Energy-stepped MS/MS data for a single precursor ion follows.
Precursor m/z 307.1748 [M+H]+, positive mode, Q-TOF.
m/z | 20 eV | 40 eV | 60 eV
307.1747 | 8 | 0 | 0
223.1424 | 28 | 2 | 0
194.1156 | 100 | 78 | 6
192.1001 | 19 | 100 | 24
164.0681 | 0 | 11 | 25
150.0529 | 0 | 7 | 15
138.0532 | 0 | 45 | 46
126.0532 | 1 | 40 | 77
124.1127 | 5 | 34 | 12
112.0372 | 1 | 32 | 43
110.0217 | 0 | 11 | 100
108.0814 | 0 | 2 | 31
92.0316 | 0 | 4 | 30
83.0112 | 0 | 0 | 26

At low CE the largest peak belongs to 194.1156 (C9H15F3N+); by high CE, 110.0217 (C3H3F3N+) is largest.
fragments	223.1424 C10H18F3N2+; 194.1156 C9H15F3N+; 192.1001 C9H13F3N+; 164.0681 C7H9F3N+; 150.0529 C6H7F3N+; 138.0532 C5H7F3N+; 126.0532 C4H7F3N+; 124.1127 C8H14N+
formula	C13H21F3N4O
smiles	Cc1noc(CNC(C)C2CCN(CC(F)(F)F)CC2)n1
